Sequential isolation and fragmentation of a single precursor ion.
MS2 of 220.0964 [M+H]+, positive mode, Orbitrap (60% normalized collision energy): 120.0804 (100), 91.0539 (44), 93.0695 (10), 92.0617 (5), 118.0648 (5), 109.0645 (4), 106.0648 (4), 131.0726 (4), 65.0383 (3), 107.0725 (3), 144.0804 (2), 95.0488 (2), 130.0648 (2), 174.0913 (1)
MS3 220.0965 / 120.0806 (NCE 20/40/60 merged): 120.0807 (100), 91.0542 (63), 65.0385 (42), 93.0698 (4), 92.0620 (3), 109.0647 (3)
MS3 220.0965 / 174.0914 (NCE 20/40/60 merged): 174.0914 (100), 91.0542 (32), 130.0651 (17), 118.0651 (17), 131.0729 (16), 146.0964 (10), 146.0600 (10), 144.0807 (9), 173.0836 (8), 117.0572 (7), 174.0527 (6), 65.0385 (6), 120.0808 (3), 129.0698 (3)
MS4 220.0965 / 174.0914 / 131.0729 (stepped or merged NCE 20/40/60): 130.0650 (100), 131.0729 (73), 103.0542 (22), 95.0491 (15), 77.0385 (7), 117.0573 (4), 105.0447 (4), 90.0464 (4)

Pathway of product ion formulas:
C12H14NO3+, minus C4H4O3 gives C8H10N+
C12H14NO3+, minus CH2O2 gives C11H12NO+, minus C2H3O gives C9H9N+
Question: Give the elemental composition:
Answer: C12H13NO3
Question: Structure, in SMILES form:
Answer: OC(=O)C1CC(=O)N(c2ccccc2C)C1
